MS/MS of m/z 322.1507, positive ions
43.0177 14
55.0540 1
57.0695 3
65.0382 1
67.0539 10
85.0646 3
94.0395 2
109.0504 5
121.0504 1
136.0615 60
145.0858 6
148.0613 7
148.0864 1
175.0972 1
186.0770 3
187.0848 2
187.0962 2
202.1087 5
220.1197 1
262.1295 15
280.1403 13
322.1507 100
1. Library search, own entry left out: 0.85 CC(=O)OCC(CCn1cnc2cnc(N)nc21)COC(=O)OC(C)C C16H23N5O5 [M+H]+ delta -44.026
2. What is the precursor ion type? [M+H]+
3. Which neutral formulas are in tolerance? C14H19N5O4 (-0.9 ppm), C9H20ClN9O2 (+1.8 ppm), C16H26Cl2FN (+2.5 ppm); 15 CHNOPSFCl formulas within 5 ppm
4. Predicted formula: C14H19N5O4
5. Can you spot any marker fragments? 57.0695 = butyl cation
6. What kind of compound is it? Organoheterocyclic compounds > Imidazopyrimidines > Purines and purine derivatives
7. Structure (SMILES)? CC(=O)OCC(CCn1cnc2cnc(N)nc21)COC(C)=O
8. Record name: famciclovir
9. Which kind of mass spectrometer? Orbitrap ID-X
10. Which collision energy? NCE 15/20/30/60 merged
